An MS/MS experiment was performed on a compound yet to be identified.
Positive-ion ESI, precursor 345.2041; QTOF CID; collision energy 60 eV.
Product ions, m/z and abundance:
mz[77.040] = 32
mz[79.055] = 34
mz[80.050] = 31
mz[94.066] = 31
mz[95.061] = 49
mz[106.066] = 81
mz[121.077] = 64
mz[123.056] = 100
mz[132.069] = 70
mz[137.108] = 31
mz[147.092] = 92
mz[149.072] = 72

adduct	[M+H]+
formula	C17H24N6O2
smiles	Cn1cc(C(=O)N2CCCC(n3ccnn3)C2)c(C2CCOCC2)n1
